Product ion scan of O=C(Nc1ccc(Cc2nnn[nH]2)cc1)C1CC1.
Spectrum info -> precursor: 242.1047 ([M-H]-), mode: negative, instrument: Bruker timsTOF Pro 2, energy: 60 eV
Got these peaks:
# peak_mz	intensity	assignment
92.050	100	C6H6N-
144.056	95	C8H6N3-
117.046	86
84.045	47	C4H6NO-
119.060	36
118.067	22	C8H8N-
115.044	20	C8H5N-
160.076	16	C10H10NO-
89.039	15	C7H5-
93.046	14
116.050	11	C8H6N-
83.051	6
116.055	6
130.056	6
142.026	6
159.070	5	C8H7N4-
